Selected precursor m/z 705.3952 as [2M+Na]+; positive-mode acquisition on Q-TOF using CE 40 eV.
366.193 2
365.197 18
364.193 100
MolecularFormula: C18H31NO3S
